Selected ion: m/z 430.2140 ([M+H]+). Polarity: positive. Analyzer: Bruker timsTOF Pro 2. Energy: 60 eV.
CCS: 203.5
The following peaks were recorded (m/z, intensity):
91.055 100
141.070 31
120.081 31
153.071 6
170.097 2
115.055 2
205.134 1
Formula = C26H27N3O3
Smiles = CN(C(=O)CNC(=O)Cc1cccc2ccccc12)C1CCN(Cc2ccccc2)C1=O
Name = N-(1-benzyl-2-oxopyrrolidin-3-yl)-N-methyl-2-[2-(naphthalen-1-yl)acetamido]acetamide
